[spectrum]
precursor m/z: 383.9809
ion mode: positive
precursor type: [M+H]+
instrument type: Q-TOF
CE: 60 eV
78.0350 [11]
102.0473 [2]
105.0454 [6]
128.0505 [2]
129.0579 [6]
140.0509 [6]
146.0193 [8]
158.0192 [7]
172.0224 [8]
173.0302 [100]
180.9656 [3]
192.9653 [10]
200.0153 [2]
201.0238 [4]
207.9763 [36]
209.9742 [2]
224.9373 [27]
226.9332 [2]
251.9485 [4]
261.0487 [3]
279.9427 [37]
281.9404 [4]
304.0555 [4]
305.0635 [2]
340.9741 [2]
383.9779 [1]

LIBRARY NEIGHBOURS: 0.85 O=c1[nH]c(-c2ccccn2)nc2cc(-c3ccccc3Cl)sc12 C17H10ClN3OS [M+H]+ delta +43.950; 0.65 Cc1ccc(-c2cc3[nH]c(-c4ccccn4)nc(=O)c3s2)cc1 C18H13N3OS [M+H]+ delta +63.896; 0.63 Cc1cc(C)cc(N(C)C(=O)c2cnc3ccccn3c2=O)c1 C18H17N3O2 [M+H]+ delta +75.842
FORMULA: C17H10BrN3OS
FRAGMENTS: 304.0555 C17H10N3OS+; 78.0350 C5H4N+
RDBE: 14
SMILES: c1(-c2ccccn2)nc2cc(-c3cccc(Br)c3)sc2c(=O)[nH]1
